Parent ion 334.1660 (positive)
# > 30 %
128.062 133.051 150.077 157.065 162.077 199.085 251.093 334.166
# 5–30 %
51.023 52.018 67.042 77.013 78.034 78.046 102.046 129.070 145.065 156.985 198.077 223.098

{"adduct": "[M+H]+", "candidate_formulas": "C19H19N5O (-0.7 ppm), C11H21ClFN9 (-1.6 ppm), C14H19F4N5 (+3.2 ppm); 17 CHNOPSFCl formulas within 5 ppm", "formula": "C19H19N5O", "smiles": "Cn1ncc2c(N3CCCC4(C=Cc5ccccc5O4)C3)ncnc21", "instrument": "Orbitrap ID-X, MSn scans merged into one pseudo-MS2", "collision_energy": "NCE 20/40/45/60 merged"}
